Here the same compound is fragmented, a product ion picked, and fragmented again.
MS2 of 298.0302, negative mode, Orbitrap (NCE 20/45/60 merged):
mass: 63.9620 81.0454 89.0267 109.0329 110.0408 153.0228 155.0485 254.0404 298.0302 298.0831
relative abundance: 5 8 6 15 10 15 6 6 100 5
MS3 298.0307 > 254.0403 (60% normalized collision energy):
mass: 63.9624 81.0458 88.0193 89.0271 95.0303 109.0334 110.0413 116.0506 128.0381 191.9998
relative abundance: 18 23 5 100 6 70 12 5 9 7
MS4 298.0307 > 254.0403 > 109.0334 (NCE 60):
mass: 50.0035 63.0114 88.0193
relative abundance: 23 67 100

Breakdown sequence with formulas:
C11H9FN3O4S- -(CO2)-> C10H9FN3O2S-
1. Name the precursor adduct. [M-H]-
2. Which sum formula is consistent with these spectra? C11H10FN3O4S
3. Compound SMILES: Cn1cc(S(=O)(=O)Nc2ccc(C(=O)O)cc2F)cn1
